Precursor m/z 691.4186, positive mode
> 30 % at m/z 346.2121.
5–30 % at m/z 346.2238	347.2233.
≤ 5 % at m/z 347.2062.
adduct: [2M+H]+
formula: C19H27N3O3
precursor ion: C38H55N6O6+
fragments: 346.2121 C19H28N3O3+
instrument: Bruker timsTOF Pro 2
collision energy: 20 eV
ccs: 253.0
